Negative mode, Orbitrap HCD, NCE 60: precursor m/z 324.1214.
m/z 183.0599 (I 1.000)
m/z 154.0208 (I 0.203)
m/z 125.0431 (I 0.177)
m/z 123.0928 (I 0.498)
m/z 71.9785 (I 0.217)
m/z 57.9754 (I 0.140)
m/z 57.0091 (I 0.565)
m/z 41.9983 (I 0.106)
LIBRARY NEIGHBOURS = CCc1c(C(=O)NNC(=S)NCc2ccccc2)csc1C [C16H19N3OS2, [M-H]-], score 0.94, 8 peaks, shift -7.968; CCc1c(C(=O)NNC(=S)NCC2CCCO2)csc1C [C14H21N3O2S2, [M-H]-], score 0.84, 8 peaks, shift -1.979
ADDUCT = [M-H]-
FORMULA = C15H23N3OS2
DIAGNOSTIC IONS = 41.9983 = cyanate
SMILES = C1CCCCC1NC(=S)NNC(=O)c1csc(C)c1CC
NAME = N-cyclohexyl-2-[(4-ethyl-5-methyl-3-thienyl)carbonyl]hydrazinecarbothioamide
